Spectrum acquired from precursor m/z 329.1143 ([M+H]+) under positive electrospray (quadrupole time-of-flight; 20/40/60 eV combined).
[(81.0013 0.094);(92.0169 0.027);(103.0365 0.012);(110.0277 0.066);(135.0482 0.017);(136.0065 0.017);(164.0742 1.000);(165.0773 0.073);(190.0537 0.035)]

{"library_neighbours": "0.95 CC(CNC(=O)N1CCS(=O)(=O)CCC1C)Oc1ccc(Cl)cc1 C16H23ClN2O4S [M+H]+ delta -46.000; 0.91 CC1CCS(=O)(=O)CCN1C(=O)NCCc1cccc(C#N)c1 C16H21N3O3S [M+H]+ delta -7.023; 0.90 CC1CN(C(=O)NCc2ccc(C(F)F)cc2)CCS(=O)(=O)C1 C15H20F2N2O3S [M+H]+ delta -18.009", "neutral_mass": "328.1068", "candidate_formulas": "C12H19F3N2O3S (+0.5 ppm), C17H17ClN4O (-6.3 ppm), C14H20N2O5S (-6.9 ppm), C13H26FO2PS2 (-7.8 ppm), C16H19F2O3P (+9.3 ppm); 66 CHNOPSFCl formulas within 10 ppm", "formula": "C12H19F3N2O3S", "fragments": "190.0537 C7H12NO3S+; 164.0742 C6H14NO2S+; 81.0013 CH5O2S+", "name": "5-methyl-1,1-dioxo-N-{[1-(trifluoromethyl)cyclopropyl]methyl}-1lambda6,4-thiazepane-4-carboxamide", "smiles": "CC1CCS(=O)(=O)CCN1C(=O)NCC1(C(F)(F)F)CC1"}
